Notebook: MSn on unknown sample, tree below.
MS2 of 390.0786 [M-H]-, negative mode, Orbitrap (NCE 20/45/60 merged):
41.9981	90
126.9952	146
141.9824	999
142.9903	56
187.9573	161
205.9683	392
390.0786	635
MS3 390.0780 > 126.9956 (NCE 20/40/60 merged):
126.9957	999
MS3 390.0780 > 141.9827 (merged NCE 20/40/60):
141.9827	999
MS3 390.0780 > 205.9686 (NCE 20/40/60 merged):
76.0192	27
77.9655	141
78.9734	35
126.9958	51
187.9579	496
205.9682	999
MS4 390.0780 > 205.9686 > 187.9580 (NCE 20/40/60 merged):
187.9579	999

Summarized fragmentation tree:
C16H21ClNO6S- -(C10H17NO5S)-> C6H4ClO-
C16H21ClNO6S- -(C10H16O3)-> C6H5ClNO3S- -(H2O)-> C6H3ClNO2S-
FORMULA: C16H22ClNO6S
SMILES: COCC(C)Oc1ccc(Cl)cc1S(=O)(=O)NC(=O)C1CCCOC1
